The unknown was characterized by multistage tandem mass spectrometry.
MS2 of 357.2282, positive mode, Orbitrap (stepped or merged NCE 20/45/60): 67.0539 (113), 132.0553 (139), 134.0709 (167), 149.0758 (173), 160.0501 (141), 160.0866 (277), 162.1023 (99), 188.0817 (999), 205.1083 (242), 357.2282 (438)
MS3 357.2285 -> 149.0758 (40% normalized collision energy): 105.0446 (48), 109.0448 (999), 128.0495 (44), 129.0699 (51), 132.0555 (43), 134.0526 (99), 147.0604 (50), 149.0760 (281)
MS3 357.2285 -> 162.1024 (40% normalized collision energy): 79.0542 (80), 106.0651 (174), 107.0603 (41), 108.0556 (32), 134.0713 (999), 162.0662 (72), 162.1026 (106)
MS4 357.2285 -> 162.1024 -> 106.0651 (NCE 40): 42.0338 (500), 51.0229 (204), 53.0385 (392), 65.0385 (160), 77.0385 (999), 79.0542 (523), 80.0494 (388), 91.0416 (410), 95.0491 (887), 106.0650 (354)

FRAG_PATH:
C20H29N4O2+ -(C11H17NO2)-> C9H12N3+ -(C2H4N2)-> C7H8N+
Which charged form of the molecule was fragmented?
[M+H]+
MolecularFormula:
C20H28N4O2
Structure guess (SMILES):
CCn1ncc2cc(C(=O)NC3CCC4(CCOCC4)CC3)c(C)nc21
